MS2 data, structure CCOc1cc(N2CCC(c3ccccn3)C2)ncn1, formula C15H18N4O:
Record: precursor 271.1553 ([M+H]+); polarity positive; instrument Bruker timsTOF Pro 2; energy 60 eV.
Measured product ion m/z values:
productMz = 78.035, h = 0.087
productMz = 79.030, h = 0.057
productMz = 90.047, h = 0.064
productMz = 92.050, h = 0.158
productMz = 105.058, h = 0.090
productMz = 106.066, h = 0.132
productMz = 117.058, h = 1.000
productMz = 118.065, h = 0.384
productMz = 120.081, h = 0.253
productMz = 124.051, h = 0.108
productMz = 130.066, h = 0.219
productMz = 132.081, h = 0.253
CCS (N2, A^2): 165.0
